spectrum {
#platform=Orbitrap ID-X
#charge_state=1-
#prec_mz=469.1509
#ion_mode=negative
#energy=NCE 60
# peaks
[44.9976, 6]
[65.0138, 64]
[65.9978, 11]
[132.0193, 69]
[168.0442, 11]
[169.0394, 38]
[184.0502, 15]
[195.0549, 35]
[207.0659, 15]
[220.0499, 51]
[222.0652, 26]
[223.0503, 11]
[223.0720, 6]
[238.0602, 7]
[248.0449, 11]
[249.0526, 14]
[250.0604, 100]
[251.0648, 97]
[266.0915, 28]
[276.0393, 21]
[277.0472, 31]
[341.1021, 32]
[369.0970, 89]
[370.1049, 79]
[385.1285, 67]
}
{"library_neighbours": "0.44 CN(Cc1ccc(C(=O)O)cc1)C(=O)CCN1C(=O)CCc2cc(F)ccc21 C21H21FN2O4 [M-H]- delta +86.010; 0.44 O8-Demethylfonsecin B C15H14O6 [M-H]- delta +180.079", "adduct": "[M-H]-", "neutral_mass": "470.1590", "candidate_formulas": "C21H28ClF5N2S (0.0 ppm), C14H28ClF4N6O3P (-0.7 ppm), C26H22N4O5 (-1.8 ppm), C23H29Cl2F5 (+3.3 ppm), C12H31ClN6O9S (+4.3 ppm); 169 CHNOPSFCl formulas within 5 ppm", "formula": "C26H22N4O5", "smiles": "COc1ccc(C2CC(c3c(O)cc(C)oc3=O)=Nc3c(C(=O)Nc4ccccc4)cnn32)cc1"}
